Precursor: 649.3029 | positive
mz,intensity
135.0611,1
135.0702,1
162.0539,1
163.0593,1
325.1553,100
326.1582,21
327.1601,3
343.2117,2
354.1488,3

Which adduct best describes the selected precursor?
[2M+H]+
What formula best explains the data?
C19H20N2O3
For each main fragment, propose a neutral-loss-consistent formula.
325.1553 C19H21N2O3+
Suggested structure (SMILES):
CC1(C)Cc2cc(NC(=O)c3cc(C4CC4)[nH]c(=O)c3)ccc2O1
Instrument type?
Bruker timsTOF Pro 2
CE:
20/40/60 eV combined
Collision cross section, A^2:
260.7
